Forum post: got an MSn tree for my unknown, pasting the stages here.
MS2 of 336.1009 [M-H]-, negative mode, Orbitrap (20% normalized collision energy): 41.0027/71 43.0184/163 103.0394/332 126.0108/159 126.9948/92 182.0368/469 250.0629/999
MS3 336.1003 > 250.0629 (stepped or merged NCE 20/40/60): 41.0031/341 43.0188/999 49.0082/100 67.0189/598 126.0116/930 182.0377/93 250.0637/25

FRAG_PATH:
C17H19ClNO4- -(C4H6O2)-> C13H13ClNO2-
1. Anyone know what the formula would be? C17H20ClNO4
2. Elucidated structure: CC(C)(Oc1ccc(Cl)cc1)C(=O)NCCC(O)c1ccco1
